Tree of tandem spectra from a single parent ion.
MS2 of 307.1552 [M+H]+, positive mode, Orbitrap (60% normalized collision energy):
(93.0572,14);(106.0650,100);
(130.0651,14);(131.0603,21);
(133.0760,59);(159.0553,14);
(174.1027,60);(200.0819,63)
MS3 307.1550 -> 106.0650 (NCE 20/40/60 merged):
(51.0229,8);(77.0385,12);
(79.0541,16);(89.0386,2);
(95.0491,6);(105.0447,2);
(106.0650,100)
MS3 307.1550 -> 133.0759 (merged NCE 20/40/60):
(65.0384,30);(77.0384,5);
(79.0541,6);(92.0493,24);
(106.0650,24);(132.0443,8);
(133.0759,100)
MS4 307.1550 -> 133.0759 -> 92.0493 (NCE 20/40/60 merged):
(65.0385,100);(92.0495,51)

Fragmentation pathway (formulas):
C18H19N4O+ -(C11H11N3O)-> C7H8N+
C18H19N4O+ -(C10H10N2O)-> C8H9N2+ -(C2H3N)-> C6H6N+
Q: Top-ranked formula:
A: C18H18N4O
Q: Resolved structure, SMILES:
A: Cc1ccc(NC(=O)Nc2cc(C)nn2-c2ccccc2)cc1
Q: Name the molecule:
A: N-(4-methylphenyl)-N'-(3-methyl-1-phenyl-1H-pyrazol-5-yl)urea
